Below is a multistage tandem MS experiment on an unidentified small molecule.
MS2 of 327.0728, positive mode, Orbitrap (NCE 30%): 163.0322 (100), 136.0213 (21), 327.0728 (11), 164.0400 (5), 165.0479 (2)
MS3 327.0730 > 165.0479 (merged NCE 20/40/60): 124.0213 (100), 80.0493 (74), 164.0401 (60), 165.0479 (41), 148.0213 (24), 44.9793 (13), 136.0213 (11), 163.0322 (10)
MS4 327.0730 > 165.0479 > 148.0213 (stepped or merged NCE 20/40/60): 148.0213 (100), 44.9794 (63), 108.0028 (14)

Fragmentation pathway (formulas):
C16H15N4S2+ -(C8H6N2S)-> C8H9N2S+ -(H3N)-> C8H6NS+
{"adduct": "[M+H]+", "formula": "C16H14N4S2", "smiles": "c1ccc2c(c1)N=C(NNC1=Nc3ccccc3SC1)CS2"}
